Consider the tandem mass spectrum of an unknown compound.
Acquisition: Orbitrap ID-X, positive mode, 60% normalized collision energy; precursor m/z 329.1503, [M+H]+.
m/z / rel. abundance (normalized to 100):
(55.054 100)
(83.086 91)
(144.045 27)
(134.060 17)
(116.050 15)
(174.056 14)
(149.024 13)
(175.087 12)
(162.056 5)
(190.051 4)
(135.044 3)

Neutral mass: 328.1423. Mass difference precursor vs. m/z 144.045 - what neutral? C9H15NO3. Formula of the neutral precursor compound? C18H20N2O4. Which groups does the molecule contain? amide; benzene ring. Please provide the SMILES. C1(CC(=O)NCc2cc(-c3ccc4c(c3)OCO4)on2)CCCC1.
